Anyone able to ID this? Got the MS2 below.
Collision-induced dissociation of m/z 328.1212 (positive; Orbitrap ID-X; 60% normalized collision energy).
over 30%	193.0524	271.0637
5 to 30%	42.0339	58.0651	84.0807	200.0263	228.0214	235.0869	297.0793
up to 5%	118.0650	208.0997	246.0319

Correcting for [M+H]+, the parent compound comes out at 328.1212 - 1.0073 = 327.1139 Da.
Of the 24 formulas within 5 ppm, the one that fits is C18H18ClN3O (+0.3 ppm, RDBE 11).
Given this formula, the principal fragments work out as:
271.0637 C15H12ClN2O+, loss of C3H7N
228.0214 C13H7ClNO+, loss of C5H12N2
193.0524 C10H10ClN2+, loss of C8H9NO
84.0807 C5H10N+, loss of C13H9ClN2O
42.0339 C2H4N+, loss of C16H15ClN2O
Observed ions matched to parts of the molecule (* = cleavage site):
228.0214 *C1=Nc2ccccc2Oc2ccc(Cl)cc21
84.0807 *CCN(C)CC*
Record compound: loxapine [C18H18ClN3O] CN1CCN(C2=Nc3ccccc3Oc3ccc(Cl)cc32)CC1
